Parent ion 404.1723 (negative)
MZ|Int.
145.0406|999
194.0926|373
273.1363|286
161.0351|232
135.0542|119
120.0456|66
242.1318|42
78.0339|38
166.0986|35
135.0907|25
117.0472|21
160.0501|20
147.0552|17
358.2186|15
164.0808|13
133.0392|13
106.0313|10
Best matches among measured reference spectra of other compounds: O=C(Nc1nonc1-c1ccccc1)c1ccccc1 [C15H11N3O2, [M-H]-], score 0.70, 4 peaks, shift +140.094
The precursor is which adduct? [M-H]-
Possible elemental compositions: C22H23N5O3 (-1.3 ppm), C16H24N9O2P (+1.3 ppm), C15H31ClF2N3O3P (+8.9 ppm), C17H29F2N5S2 (-9.1 ppm); 105 CHNOPSFCl formulas within 10 ppm
Best-fit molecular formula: C22H23N5O3
Output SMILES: O=C(NCC(=O)N1CCCCCC1c1noc(-c2ccccc2)n1)c1cccnc1
Instrument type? Bruker timsTOF Pro 2
CE: 40 eV
Collision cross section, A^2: 202.6
